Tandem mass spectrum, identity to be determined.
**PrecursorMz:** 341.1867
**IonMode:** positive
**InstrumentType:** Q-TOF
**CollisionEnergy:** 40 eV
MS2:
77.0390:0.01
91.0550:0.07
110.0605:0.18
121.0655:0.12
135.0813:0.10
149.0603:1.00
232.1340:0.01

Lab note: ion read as [M+H]+, so M = 341.1867 - 1.0073 = 340.1794 Da.
Of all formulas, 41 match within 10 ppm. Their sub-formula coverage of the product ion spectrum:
C13H24N8OS +0.1 ppm, 100%
C17H25FN2O4 -1.2 ppm, 100%
C20H24N2O3 +2.1 ppm, 100%
C15H25ClN6O +4.7 ppm, 100%
Result: C20H24N2O3 (+2.1 ppm, RDBE 10). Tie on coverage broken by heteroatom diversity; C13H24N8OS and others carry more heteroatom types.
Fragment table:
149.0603 C9H9O2+, loss of C11H16N2O
135.0813 C9H11O+, loss of C11H14N2O2
121.0655 C8H9O+, loss of C12H16N2O2
110.0605 C6H8NO+, loss of C14H17NO2
91.0550 C7H7+, loss of C13H18N2O3
What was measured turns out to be COc1cc(C(=O)N2CCC(Oc3ccncc3C)CC2)ccc1C, i.e. C20H24N2O3.
